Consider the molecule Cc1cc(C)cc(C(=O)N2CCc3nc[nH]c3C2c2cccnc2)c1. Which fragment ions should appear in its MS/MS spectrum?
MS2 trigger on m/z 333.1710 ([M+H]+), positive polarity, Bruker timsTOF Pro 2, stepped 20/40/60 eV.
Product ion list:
Product m/z	105.0705	133.0655	155.0609	172.0875	199.0985	333.1722
I(rel)	0.317	0.417	0.150	0.151	0.243	1.000
ann	C8H9+	C9H9O+	C10H7N2+	C10H10N3+	C11H11N4+	C20H21N4O+
